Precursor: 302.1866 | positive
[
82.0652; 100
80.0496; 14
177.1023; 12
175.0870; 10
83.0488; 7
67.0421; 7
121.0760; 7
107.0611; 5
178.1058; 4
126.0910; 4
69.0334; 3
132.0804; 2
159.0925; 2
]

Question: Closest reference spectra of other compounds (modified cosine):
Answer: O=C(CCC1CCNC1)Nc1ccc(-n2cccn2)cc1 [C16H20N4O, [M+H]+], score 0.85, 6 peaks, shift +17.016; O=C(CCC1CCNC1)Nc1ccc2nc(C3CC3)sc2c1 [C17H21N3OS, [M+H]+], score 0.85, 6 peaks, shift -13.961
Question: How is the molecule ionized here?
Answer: [M+H]+
Question: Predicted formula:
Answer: C17H23N3O2
Question: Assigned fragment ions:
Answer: 177.1023 C10H13N2O+, 175.0870 C10H11N2O+, 83.0488 C5H7O+, 82.0652 C5H8N+, 80.0496 C5H6N+
Question: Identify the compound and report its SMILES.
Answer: O=C(CC1CCNCC1)Nc1ccc(N2CCCC2=O)cc1
Question: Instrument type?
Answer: Bruker timsTOF Pro 2
Question: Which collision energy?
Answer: 60 eV
Question: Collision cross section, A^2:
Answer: 171.9
